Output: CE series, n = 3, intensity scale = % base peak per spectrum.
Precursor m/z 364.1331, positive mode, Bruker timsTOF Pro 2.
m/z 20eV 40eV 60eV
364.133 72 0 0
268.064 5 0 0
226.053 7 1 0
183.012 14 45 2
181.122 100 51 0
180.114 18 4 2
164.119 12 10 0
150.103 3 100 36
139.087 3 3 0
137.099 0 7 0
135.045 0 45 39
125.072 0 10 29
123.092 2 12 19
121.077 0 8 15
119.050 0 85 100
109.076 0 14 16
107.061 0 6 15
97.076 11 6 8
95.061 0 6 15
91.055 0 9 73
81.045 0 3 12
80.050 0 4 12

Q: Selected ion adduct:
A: [M+H]+
Q: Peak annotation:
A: 183.012 C8H7O3S+; 180.114 C9H14N3O+; 164.119 C9H14N3+; 150.103 C8H12N3+; 125.072 C6H9N2O+; 123.092 C7H11N2+; 121.077 C7H9N2+; 119.050 C8H7O+
Q: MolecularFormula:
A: C17H21N3O4S
Q: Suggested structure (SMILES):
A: CCn1cc(C2CN(S(=O)(=O)c3ccc4c(c3)CCO4)CCO2)cn1
